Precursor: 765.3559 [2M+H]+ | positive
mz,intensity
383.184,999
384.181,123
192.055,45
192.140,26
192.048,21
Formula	C19H22N6O3
Fragments	383.184 C19H23N6O3+
Groups	amide, methoxy, benzene ring, piperidine
Smiles	COc1cccc(C2CCN(C(=O)CCc3nc(-c4nnc[nH]4)no3)CC2)c1
Name	1-[4-(3-methoxyphenyl)piperidin-1-yl]-3-[3-(4H-1,2,4-triazol-3-yl)-1,2,4-oxadiazol-5-yl]propan-1-one
Instrument	Bruker timsTOF Pro 2
Collision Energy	40 eV
Ccs	255.4
